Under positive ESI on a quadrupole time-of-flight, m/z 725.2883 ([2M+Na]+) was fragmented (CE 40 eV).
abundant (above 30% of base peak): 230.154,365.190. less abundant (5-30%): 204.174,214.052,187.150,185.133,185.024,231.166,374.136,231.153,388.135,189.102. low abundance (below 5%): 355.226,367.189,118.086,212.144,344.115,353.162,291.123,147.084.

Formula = C18H25NO4S
Fragments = 214.052 C9H12NO3S+; 185.024 C6H10NaO3S+
Smiles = COc1ccc(S(=O)(=O)N2CC3(CCOCC3)C2C2CC2)c(C)c1
